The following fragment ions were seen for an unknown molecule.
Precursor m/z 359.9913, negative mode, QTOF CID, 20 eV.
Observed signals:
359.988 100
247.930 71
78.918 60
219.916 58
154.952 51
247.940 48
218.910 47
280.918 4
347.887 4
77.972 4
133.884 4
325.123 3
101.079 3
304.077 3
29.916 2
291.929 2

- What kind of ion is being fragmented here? [M-H]-
- Neutral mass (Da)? 360.9983
- What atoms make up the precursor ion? C13H15BrNO4S-
- Major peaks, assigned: 247.940 C7H7BrNO2S-, 218.910 C6H4BrO2S-, 78.918 Br-
- Suggest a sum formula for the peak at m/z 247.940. C7H7BrNO2S-
- Single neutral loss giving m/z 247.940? C6H8O2
- Which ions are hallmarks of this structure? 78.918 = bromide
- From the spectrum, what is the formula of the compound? C13H16BrNO4S
- DBE: 6
- Groups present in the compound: carboxylic acid; sulfonamide; benzene ring; aryl bromide
- Annotation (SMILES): CC(C1CC1)N(C)S(=O)(=O)c1ccc(C(=O)O)cc1Br
